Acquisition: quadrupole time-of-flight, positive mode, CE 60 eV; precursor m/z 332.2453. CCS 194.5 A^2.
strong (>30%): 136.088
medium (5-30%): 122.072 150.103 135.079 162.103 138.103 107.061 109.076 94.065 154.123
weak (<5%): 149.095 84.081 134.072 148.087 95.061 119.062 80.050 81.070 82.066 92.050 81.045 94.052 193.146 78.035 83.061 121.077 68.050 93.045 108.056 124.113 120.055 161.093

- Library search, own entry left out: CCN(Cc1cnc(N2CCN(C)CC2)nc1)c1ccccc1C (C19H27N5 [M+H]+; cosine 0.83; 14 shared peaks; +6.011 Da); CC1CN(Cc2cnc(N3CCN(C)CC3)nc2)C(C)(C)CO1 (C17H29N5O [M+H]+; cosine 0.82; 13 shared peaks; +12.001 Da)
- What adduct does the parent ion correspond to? [M+H]+
- Chemical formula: C18H29N5O
- Major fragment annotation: 162.103 C9H12N3+; 150.103 C8H12N3+; 136.088 C7H10N3+; 135.079 C9H11O+; 122.072 C6H8N3+
- Annotated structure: CN1CCN(c2ncc(CN3CCOC4(CCCC4)C3)cn2)CC1
- Exam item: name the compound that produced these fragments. 9-{[2-(4-methylpiperazin-1-yl)pyrimidin-5-yl]methyl}-6-oxa-9-azaspiro[4.5]decane
